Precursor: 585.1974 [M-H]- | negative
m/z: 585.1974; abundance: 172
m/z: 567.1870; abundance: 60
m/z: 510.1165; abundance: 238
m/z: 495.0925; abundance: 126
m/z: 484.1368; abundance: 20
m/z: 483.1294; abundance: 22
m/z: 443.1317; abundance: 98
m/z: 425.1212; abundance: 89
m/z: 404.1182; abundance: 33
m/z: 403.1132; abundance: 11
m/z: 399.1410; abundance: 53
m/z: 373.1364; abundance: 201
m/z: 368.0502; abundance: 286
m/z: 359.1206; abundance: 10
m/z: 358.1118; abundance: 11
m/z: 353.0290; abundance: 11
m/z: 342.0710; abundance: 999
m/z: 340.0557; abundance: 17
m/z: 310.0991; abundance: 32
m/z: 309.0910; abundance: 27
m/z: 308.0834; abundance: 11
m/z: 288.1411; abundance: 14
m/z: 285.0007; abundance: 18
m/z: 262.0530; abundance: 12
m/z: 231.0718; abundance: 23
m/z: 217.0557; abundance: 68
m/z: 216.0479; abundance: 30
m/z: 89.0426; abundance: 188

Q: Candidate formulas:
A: C31H33ClF2N2O5 (+0.1 ppm), C36H36Cl2O3 (+0.9 ppm), C34H35ClN2O3S (-1.7 ppm), C15H34F3N10O7PS (+4.2 ppm); 353 CHNOPSFCl formulas within 5 ppm
Q: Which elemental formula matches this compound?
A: C34H35ClN2O3S
Q: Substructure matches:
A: carboxylic acid, thioether, benzene ring, pyridine, indole, aryl chloride
Q: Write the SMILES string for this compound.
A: C(C)(C)(Cc1c(SC(C)(C)C)c2cc(OCc3ccc4ccccc4n3)ccc2n1Cc1ccc(Cl)cc1)C(=O)O
Q: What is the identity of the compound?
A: Quiflapon
Q: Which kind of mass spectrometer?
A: Orbitrap ID-X
Q: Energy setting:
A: NCE 30
